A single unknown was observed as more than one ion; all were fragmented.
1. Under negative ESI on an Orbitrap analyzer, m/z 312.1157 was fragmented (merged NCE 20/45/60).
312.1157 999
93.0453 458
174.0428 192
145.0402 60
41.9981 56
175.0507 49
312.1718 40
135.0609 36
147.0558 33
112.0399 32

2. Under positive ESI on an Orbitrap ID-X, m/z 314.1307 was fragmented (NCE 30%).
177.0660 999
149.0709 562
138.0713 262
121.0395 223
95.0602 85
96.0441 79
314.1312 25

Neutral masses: 313.1230 from 312.1157 as [M-H]-; 313.1234 from 314.1307 as [M+H]+.
Formula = C17H16FN3O2
Fragments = from the [M+H]+ precursor, 177.0660 C9H9N2O2+, 149.0709 C8H9N2O+, 138.0713 C8H9FN+, 121.0395 C6H5N2O+, 95.0602 C5H7N2+
Smiles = CN1C(=O)CC(C(=O)Nc2ccncc2)C1c1ccc(F)cc1
